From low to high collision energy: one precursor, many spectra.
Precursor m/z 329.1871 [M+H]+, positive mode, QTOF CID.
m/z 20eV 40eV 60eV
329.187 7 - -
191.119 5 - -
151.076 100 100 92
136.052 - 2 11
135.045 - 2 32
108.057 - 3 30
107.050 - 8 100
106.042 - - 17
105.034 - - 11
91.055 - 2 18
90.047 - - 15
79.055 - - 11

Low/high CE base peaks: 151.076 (C9H11O2+) / 107.050 (C7H7O+).
Which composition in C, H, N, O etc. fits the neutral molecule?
C19H24N2O3
Which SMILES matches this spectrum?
COc1ccc(CN(C)C(=O)NCCc2ccccc2)cc1OC
